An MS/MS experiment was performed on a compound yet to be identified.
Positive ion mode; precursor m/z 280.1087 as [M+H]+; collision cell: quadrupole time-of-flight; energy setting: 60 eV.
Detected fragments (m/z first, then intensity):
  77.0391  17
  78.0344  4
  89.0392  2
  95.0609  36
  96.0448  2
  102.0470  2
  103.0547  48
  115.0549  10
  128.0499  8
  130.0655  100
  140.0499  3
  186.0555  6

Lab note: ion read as [M+H]+, so M = 280.1087 - 1.0073 = 279.1014 Da.
25 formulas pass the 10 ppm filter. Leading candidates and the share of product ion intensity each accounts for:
C13H14FN3O3 -1.8 ppm, 100%
C16H13N3O2 +2.3 ppm, 100%
C13H17N3O2S -9.8 ppm, 100%
Tied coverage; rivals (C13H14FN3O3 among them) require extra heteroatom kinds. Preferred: C16H13N3O2, +2.3 ppm, RDBE 12.
Fragment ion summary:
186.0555 C11H8NO2+, loss of C5H6N2
140.0499 C10H6N+, loss of C6H8N2O2
130.0655 C9H8N+, loss of C7H6N2O2
128.0499 C9H6N+, loss of C7H8N2O2
95.0609 C5H7N2+, loss of C11H7NO2
78.0344 C5H4N+, loss of C11H10N2O2
77.0391 C6H5+, loss of C10H9N3O2; phenyl
So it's Cc1c(C(=O)Nc2ccncc2)c(O)nc2ccccc12, which fits C16H13N3O2.
